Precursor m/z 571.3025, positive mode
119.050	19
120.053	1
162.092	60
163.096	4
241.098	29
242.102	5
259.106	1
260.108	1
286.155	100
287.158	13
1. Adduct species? [2M+H]+
2. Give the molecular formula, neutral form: C16H19N3O2
3. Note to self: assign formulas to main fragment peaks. 286.155 C16H20N3O2+, 241.098 C14H13N2O2+, 162.092 C10H12NO+, 119.050 C8H7O+
4. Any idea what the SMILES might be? Cc1ncn(Cc2cccc(C(=O)N(C)C)c2)c(=O)c1C
5. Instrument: Bruker timsTOF Pro 2
6. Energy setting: 40 eV
7. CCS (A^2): 232.4
